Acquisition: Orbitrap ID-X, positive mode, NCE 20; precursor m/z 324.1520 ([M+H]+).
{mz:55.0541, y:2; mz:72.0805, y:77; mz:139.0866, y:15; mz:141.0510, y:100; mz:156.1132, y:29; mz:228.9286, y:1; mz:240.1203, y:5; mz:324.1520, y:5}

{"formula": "C16H19F2N3O2", "fragments": "240.1203 C13H16F2NO+; 156.1132 C7H14N3O+; 141.0510 C8H7F2+; 139.0866 C7H11N2O+; 72.0805 C4H10N+", "smiles": "o1nc(C)nc1C(NC(=O)C(C)c1c(F)cccc1F)C(C)C"}
